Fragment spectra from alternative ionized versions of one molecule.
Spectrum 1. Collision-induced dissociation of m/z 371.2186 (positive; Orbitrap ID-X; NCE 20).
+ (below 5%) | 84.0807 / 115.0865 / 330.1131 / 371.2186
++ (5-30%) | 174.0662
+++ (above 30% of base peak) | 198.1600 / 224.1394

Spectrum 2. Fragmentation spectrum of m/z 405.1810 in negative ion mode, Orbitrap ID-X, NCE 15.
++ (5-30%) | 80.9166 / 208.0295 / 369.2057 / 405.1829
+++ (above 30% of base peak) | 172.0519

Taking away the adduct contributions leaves 370.2113 from 371.2186 as [M+H]+, 370.2116 from 405.1810 as [M+Cl]-.
What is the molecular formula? C19H26N6O2. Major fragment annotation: from the [M+Cl]- precursor, 369.2057 C19H25N6O2-, 172.0519 C9H6N3O-. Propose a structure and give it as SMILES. CCN1CCN(C2CCN(C(=O)Nc3ccc(C)c4cn[nH]c34)CC2)C1=O.
